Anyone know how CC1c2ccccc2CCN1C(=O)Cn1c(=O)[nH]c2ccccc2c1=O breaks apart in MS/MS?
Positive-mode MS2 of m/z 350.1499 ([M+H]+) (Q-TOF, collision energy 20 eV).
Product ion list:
STRONG [>30%]: 148.1128	175.0508	203.0458	350.1510
WEAK [<5%]: 131.0861	146.0248
CCS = 181.3
